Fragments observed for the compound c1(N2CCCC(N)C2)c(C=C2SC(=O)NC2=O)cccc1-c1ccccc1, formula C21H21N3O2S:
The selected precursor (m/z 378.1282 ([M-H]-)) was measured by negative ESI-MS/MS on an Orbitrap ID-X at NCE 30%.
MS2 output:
Mz 307.1263 Int 1.00
Mz 378.1266 Int 0.84
Mz 41.9983 Int 0.67
Mz 335.1207 Int 0.07
Mz 275.1545 Int 0.06
